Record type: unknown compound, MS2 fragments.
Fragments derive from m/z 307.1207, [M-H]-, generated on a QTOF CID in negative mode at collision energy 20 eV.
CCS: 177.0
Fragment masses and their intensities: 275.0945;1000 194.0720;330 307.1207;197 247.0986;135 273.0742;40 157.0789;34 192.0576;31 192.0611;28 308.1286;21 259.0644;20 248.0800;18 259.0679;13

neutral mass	308.1273
precursor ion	C17H15N4O2-
fragments	275.0945 C16H11N4O-; 247.0986 C15H11N4-; 194.0720 C12H8N3-; 192.0576 C12H6N3-; 157.0789 C10H9N2-
neutral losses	CH4O (methanol) to 275.0945
formula	C17H16N4O2
rdbe	12
groups	amide; methoxy; benzene ring; pyridine; pyrazole
smiles	COc1ccccc1-c1nn(C)cc1C(=O)Nc1ccncc1
name	3-(2-methoxyphenyl)-1-methyl-N-(pyridin-4-yl)-1H-pyrazole-4-carboxamide
